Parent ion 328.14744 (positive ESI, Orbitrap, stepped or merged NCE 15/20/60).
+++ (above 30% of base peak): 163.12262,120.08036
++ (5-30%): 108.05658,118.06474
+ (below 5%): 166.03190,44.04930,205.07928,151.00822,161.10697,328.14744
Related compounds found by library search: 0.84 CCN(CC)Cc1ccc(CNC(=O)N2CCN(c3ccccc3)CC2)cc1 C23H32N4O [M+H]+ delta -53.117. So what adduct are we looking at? [M+H]+. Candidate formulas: C16H23FNO3P (+0.6 ppm), C18H21N3OS (-1.1 ppm), C10H23ClFN7S (-2.0 ppm), C20H22ClNO (+3.6 ppm), C11H18FN9S (+3.6 ppm); 18 CHNOPSFCl formulas within 5 ppm. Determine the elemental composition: C18H21N3OS. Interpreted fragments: 205.07928 C11H13N2S+, 166.03190 C8H8NOS+, 163.12262 C10H15N2+, 120.08036 C8H10N+, 118.06474 C8H8N+, 44.04930 C2H6N+. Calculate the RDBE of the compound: 10. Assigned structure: COc1ccc(NC(=S)N2CCN(c3ccccc3)CC2)cc1.
